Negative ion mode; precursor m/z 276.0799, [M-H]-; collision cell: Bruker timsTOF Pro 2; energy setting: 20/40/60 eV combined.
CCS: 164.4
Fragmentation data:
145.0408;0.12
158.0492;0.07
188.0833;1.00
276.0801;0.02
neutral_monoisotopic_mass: 277.0885. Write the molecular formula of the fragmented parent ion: C13H14N3O2S-. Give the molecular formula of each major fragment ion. 188.0833 C10H10N3O-, 158.0492 C9H6N2O-, 145.0408 C8H5N2O-. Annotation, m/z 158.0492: C9H6N2O-. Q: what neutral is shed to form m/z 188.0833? C3H4OS. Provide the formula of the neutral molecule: C13H15N3O2S. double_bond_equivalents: 8. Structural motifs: amide; thioether; benzene ring; pyrimidine. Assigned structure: CSCC(=O)N(C)Cc1nc2ccccc2c(=O)[nH]1. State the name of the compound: N-methyl-2-(methylsulfanyl)-N-[(4-oxo-3,4-dihydroquinazolin-2-yl)methyl]acetamide.
